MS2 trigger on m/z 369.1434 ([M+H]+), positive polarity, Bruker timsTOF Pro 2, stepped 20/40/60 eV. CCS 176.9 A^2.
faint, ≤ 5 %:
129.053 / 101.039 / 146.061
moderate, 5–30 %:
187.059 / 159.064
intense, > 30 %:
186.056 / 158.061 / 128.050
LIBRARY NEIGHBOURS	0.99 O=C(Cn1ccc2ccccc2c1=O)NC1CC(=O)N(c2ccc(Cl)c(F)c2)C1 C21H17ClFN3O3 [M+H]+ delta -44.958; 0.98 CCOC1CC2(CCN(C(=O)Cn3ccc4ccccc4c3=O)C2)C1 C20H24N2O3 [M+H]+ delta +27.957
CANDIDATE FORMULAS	C17H24ClF3O3 (-1.3 ppm), C18H19F3N2O3 (+3.7 ppm), C19H26FO2PS (-3.8 ppm), C22H22FO2P (+5.4 ppm), C18H25O6P (-7.5 ppm); 100 CHNOPSFCl formulas within 10 ppm
FORMULA	C18H19F3N2O3
SMILES	O=C(Cn1ccc2ccccc2c1=O)N1CCCC(O)(C(F)(F)F)CC1
